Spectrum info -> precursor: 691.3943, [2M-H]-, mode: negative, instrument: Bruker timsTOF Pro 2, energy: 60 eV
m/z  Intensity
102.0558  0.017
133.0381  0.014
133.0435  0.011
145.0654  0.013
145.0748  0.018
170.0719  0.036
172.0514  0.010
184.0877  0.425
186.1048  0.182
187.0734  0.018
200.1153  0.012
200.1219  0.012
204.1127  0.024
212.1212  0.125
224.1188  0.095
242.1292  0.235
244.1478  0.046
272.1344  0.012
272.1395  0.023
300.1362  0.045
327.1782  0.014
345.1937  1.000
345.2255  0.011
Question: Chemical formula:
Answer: C18H26N4O3
Question: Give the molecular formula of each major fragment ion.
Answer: 345.1937 C18H25N4O3-; 242.1292 C14H16N3O-; 184.0877 C11H10N3-
Question: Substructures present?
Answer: amide, benzene ring, morpholine, imidazole
Question: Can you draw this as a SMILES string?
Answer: CN(C)C(=O)COCC1CN(c2nc3ccccc3[nH]2)CC(C)(C)O1
